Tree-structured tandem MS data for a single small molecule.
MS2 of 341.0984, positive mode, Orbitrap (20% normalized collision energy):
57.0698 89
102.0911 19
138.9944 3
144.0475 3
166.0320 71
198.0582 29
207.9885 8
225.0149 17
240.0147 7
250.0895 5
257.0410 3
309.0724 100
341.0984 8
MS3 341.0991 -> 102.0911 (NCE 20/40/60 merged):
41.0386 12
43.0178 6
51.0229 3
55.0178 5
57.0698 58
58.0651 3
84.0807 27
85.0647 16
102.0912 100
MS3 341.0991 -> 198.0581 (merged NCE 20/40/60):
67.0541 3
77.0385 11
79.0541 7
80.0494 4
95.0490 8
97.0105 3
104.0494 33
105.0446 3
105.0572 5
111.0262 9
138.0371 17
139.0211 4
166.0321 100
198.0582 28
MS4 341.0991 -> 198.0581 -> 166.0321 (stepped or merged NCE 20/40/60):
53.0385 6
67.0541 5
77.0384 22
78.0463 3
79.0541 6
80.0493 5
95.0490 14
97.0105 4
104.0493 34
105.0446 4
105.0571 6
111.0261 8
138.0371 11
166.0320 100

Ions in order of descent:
C15H21N2O3S2+ -(C10H9NO2S2)-> C5H12NO+
C15H21N2O3S2+ -(C6H9NOS)-> C9H12NO2S+ -(CH4O)-> C8H8NOS+
{"adduct": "[M+H]+", "formula": "C15H20N2O3S2", "smiles": "COC(=O)c1c(NC(=S)NC(=O)C(C)(C)C)sc2c1CCC2", "name": "methyl 2-{[(2,2-dimethylpropanoyl)carbamothioyl]amino}-5,6-dihydro-4H-cyclopenta[b]thiophene-3-carboxylate"}
